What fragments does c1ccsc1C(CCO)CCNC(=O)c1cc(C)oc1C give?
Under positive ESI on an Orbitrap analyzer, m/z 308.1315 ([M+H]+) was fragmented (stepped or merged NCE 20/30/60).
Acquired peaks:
# mass/charge	intensity	Ion
43.0177	0.06	C2H3O+
53.0384	0.05	C4H5+
81.0332	0.12	C5H5O+
123.0437	1.00	C7H7O2+
168.0840	0.09	C9H14NS+
308.1314	0.08	C16H22NO3S+
